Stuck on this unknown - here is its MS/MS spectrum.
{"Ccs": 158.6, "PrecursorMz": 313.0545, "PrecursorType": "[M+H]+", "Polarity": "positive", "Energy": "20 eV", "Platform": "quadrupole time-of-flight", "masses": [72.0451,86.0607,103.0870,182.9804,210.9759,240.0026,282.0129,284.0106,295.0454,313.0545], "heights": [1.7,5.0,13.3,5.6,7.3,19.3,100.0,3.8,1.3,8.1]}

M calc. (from [M+H]+): 313.0545 - 1.0073 = 312.0472 Da
The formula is C13H17BrN2O2 (-0.4 ppm, RDBE 6).
Annotated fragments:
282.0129 C12H13BrNO2+, loss of methylamine (CH5N)
240.0026 C10H11BrNO+, loss of C3H7NO
210.9759 C9H8BrO+, loss of C4H10N2O
182.9804 C8H8Br+, loss of C5H10N2O2
103.0870 C4H11N2O+, loss of C9H7BrO
Which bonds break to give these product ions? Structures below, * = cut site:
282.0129 *C(=O)CCNC(=O)CCc1ccc(Br)cc1
240.0026 *CNC(=O)CCc1ccc(Br)cc1
210.9759 *C(=O)CCc1ccc(Br)cc1
182.9804 *CCc1ccc(Br)cc1
The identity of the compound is C(CC(=O)NCCC(=O)NC)c1ccc(Br)cc1, formula C13H17BrN2O2.
